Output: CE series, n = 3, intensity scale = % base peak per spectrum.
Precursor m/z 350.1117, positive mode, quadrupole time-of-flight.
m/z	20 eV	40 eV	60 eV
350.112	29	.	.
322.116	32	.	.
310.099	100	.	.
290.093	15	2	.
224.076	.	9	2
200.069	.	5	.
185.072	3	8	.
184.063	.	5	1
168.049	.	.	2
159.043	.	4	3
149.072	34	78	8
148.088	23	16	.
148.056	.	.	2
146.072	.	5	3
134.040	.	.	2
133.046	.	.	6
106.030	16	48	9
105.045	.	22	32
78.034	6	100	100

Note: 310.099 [C17H13FN3O2+] is the top peak at low CE, replaced by 78.034 [C5H4N+] once the energy is high.
Precursor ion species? [M+H]+
Top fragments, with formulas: 322.116 C16H15F3N3O+, 310.099 C17H13FN3O2+, 290.093 C17H12N3O2+, 78.034 C5H4N+
Which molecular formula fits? C17H14F3N3O2
Inferred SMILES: O=C1NCCN(C(=O)c2ccccn2)C1c1ccccc1C(F)(F)F
